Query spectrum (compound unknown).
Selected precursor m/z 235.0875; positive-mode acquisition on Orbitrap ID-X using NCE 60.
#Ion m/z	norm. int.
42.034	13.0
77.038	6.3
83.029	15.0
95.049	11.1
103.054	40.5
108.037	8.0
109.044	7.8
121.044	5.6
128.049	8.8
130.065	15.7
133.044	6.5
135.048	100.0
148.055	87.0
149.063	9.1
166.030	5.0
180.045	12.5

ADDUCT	[M+H]+
PRECURSOR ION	C12H12FN2O2+
DIAGNOSTIC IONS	109.044 = fluorobenzyl; 77.038 = phenyl
FORMULA	C12H11FN2O2
GROUPS	carboxylic acid; benzene ring; pyrazole; aryl fluoride
SMILES	Cc1cc(C)n(-c2ccc(C(=O)O)cc2F)n1
